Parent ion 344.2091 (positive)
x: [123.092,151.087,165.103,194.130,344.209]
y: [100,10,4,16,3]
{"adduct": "[M+H]+", "candidate_formulas": "C18H25N5O2 (+2.9 ppm), C10H29N7O4S (+4.8 ppm), C14H31ClFN3O3 (-5.8 ppm), C15H31F2NO3S (+7.4 ppm); 27 CHNOPSFCl formulas within 10 ppm", "formula": "C18H25N5O2", "fragments": "194.130 C10H16N3O+, 165.103 C9H13N2O+, 151.087 C8H11N2O+, 123.092 C7H11N2+", "smiles": "Cc1nnc(C23CCCC2CN(C(=O)Cc2c(C)nn(C)c2C)C3)o1", "instrument": "Bruker timsTOF Pro 2", "collision_energy": "40 eV", "ccs": "181.0"}
